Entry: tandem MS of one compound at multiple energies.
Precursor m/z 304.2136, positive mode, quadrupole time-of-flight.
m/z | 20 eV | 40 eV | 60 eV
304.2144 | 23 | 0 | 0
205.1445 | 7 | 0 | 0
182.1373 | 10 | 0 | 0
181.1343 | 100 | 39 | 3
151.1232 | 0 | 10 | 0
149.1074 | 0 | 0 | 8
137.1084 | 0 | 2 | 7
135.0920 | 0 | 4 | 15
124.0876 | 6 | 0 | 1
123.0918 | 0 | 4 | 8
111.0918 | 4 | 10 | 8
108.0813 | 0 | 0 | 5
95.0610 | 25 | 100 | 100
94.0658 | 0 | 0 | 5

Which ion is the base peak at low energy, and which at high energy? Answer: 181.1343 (C10H17N2O+) and 95.0610 (C5H7N2+), respectively.
ADDUCT	[M+H]+
FRAGMENTS	181.1343 C10H17N2O+, 151.1232 C9H15N2+, 135.0920 C8H11N2+, 95.0610 C5H7N2+
FORMULA	C16H25N5O
SMILES	Cc1nn(C)c(C)c1C1OCCC1CNCc1cnn(C)c1
